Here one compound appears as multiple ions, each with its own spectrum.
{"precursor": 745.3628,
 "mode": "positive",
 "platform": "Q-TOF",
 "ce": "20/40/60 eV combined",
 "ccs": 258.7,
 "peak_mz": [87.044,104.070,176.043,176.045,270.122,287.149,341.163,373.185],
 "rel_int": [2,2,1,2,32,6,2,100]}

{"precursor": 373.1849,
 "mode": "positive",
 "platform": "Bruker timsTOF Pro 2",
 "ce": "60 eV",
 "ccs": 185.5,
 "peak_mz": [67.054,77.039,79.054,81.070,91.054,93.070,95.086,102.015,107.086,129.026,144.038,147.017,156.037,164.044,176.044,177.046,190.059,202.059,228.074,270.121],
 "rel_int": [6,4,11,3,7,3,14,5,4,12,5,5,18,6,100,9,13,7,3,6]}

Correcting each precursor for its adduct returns 372.1778 from 745.3628 as [2M+H]+; 372.1776 from 373.1849 as [M+H]+.
Question: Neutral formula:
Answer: C17H23F3N4O2
Question: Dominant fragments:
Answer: from the [M+H]+ precursor, 190.059 C7H7F3N3+, 176.044 C6H5F3N3+, 129.026 C5H3F2N2+, 95.086 C7H11+, 79.054 C6H7+
Question: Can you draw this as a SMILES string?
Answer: COCCC(=O)NC1CCC2CN(c3nccc(C(F)(F)F)n3)CC2C1
